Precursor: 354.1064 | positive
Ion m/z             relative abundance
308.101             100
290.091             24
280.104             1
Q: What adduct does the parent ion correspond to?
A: [M+H]+
Q: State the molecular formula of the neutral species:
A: C16H14F3N3O3
Q: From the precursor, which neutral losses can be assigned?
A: CH2O2 (formic acid (or H2O + CO)) to 308.101
Q: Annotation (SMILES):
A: Cc1cc(C(=O)NC(Cc2ccccc2)C(=O)O)nc(C(F)(F)F)n1
Q: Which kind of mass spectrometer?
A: Bruker timsTOF Pro 2
Q: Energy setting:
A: 20 eV
Q: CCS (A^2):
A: 174.3
